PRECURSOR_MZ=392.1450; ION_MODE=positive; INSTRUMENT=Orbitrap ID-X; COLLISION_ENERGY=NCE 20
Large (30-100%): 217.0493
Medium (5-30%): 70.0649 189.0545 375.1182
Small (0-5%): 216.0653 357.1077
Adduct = [M+H]+
Neutral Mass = 391.1380
Precursor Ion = C18H22N3O7+
Neutral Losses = H3N (ammonia) to 375.1182
Formula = C18H21N3O7
Rdbe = 10
Class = Carboxylic acids and derivatives / Amino acids, peptides, and analogues
Smiles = C(N)(=O)NCCCC(NC(=O)Cc1c(C)c2ccc(O)cc2oc1=O)C(=O)O
Name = EiM07-20341
